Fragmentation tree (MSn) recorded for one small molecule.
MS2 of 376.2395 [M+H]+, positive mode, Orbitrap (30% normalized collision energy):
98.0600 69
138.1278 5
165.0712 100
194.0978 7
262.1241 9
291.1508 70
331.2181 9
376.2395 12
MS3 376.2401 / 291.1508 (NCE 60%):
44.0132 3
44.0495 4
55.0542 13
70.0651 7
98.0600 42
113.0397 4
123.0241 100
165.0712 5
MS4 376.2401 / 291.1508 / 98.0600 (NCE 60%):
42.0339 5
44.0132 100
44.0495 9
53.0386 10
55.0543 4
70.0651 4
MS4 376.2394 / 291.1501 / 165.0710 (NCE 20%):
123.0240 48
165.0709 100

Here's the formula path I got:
C21H31FN3O2+, minus C5H11N gives C16H20FN2O2+, minus C11H12FNO gives C5H8NO+
C21H31FN3O2+, minus C5H11N gives C16H20FN2O2+, minus C6H10N2O gives C10H10FO+
Formula	C21H30FN3O2
Name	Pipamperone
Smiles	NC(=O)C1(N2CCCCC2)CCN(CCCC(=O)c2ccc(F)cc2)CC1
